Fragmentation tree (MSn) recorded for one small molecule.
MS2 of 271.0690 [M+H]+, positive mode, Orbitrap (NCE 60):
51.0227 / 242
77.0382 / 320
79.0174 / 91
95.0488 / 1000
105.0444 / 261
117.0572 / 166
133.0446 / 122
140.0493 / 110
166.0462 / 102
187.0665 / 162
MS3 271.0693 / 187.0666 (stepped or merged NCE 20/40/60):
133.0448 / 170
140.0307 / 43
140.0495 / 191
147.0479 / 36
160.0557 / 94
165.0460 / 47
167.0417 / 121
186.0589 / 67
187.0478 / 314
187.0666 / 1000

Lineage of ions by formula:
C12H10F3N2O2+, minus CH2F2O2 gives C11H8FN2+
formula: C12H9F3N2O2
smiles: Cc1nn(-c2ccccc2)c(C(F)(F)F)c1C(=O)O
